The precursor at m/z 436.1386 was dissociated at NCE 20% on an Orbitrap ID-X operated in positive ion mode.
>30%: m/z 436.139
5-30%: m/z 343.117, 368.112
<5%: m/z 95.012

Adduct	[M+H]+
Neutral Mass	435.1318
Formula	C24H21NO7
Smiles	COc1cc(-c2c(NC(=O)c3ccco3)oc3c(C)cccc3c2=O)cc(OC)c1OC
